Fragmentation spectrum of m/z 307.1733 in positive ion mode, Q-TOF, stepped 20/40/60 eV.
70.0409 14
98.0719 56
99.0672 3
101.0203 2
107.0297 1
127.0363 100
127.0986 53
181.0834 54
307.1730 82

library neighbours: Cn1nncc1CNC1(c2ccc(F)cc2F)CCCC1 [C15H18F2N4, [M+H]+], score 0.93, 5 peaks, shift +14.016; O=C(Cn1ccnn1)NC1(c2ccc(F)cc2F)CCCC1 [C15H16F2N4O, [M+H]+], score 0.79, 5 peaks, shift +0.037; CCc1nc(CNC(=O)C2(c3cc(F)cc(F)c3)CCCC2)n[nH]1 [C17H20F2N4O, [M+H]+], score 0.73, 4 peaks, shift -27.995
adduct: [M+H]+
neutral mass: 306.1656
candidate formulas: C16H20F2N4 (+1.4 ppm), C15H25ClF2N2 (-4.6 ppm), C9H23N8O2P (-7.0 ppm), C15H30O2S2 (-8.8 ppm), C13H24F2N4S (-9.6 ppm); 18 CHNOPSFCl formulas within 10 ppm
formula: C16H20F2N4
smiles: CCn1nncc1CNC1(c2ccc(F)cc2F)CCCC1
